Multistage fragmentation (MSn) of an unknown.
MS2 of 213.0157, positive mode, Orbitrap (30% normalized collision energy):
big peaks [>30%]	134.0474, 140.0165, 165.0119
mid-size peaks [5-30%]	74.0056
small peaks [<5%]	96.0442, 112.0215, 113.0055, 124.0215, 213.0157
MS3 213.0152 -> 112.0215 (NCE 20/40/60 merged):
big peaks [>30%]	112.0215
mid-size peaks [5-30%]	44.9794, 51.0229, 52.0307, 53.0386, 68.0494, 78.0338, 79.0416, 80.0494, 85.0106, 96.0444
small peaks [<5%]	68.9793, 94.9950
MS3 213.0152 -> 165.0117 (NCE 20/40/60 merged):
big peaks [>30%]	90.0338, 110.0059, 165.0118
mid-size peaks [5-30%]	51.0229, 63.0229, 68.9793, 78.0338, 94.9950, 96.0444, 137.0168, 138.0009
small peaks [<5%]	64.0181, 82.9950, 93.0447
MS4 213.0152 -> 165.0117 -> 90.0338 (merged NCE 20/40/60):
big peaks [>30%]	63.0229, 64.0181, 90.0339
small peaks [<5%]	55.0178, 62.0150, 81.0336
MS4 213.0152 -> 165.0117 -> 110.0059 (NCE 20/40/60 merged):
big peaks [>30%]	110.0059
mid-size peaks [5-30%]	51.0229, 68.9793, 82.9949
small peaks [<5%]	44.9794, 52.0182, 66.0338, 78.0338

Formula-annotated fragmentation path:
C8H9N2OS2+ -(C3H3NOS)-> C5H6NS+
C8H9N2OS2+ -(CH4S)-> C7H5N2OS+ -(CHNOS)-> C6H4N+
C8H9N2OS2+ -(CH4S)-> C7H5N2OS+ -(C2HNO)-> C5H4NS+
1. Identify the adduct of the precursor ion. [M+H]+
2. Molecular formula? C8H8N2OS2
3. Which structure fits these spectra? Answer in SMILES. CSC1=N[S+]([O-])c2ccccc2N1
